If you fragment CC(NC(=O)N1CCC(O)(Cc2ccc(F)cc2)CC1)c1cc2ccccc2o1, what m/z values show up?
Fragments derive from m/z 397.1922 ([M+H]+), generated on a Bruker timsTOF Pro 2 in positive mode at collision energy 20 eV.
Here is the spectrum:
145.065 94%; 175.092 6%; 192.119 28%;
210.130 7%; 218.098 36%; 235.125 34%;
236.110 100%; 253.136 8%; 261.141 44%;
279.151 31%; 379.183 29%; 397.193 44%
